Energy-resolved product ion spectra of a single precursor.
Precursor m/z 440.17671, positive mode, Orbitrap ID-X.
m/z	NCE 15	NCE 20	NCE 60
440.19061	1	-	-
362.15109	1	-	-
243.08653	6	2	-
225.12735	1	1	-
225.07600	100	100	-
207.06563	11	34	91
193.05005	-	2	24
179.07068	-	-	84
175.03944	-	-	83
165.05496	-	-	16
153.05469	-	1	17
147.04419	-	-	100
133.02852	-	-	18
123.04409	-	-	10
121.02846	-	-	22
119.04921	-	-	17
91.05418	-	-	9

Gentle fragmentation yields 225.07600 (C11H13O5+) as the main ion, while stronger fragmentation makes 147.04419 (C9H7O2+) the main ion.
- By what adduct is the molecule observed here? [M+NH4]+
- Can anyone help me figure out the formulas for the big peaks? 225.07600 C11H13O5+; 207.06563 C11H11O4+; 193.05005 C10H9O4+; 179.07068 C10H11O3+; 175.03944 C10H7O3+; 165.05496 C9H9O3+; 153.05469 C8H9O3+; 147.04419 C9H7O2+
- Which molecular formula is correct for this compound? C17H26O12
- Natural-product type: Terpenoids; Monoterpenoids; Iridoids monoterpenoids
- Inferred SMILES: CC1(O)C(O)CC2(O)C(C(=O)OC)=COC(OC3OC(CO)C(O)C(O)C3O)C21
- Identify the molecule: Lamiide
